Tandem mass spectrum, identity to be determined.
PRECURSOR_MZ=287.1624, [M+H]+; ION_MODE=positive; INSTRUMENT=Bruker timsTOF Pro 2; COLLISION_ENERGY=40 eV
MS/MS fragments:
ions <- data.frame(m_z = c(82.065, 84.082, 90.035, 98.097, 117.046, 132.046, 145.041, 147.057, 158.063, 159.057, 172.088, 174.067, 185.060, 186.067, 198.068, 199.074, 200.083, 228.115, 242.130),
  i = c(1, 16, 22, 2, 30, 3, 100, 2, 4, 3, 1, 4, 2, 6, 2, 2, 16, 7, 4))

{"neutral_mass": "286.1542", "precursor_ion": "C14H19N6O+", "fragments": "90.035 C6H4N+; 84.082 C5H10N+", "diagnostic_ions": "84.082 = tetrahydropyridinium (piperidine type)", "formula": "C14H18N6O", "rdbe": "9", "smiles": "CNC1CCCN(C(=O)c2ccccc2-n2cnnn2)C1"}
